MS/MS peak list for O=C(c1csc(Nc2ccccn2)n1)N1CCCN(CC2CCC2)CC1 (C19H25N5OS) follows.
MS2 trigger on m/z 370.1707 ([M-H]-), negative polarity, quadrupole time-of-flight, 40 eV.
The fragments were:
"Ion m/z","INTENSITY"
"370.173","100"
"342.173","3"
"342.141","55"
"300.091","4"
"250.141","5"
"250.135","3"
"118.042","73"
CCS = 196.2
